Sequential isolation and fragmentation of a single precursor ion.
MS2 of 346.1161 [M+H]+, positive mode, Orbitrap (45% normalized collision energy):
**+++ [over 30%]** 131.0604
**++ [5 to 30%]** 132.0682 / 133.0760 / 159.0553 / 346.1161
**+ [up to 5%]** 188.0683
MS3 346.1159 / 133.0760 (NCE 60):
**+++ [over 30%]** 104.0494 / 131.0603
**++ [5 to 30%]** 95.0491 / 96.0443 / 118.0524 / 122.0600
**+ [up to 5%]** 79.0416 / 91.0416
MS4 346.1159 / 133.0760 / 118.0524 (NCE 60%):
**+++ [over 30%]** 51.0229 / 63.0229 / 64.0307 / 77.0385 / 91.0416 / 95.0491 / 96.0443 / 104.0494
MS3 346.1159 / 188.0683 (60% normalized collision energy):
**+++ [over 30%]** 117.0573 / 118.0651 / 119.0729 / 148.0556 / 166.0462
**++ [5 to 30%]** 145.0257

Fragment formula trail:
C18H15F3N3O+, minus C10H6F3NO gives C8H9N2+, minus CH3 gives C7H6N2+
C18H15F3N3O+, minus C9H6N2O gives C9H9F3N+
- Which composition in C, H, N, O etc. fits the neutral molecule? C18H14F3N3O
- Canonical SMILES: O=C(Cc1c[nH]c2ncccc12)N1CCc2c1cccc2C(F)(F)F
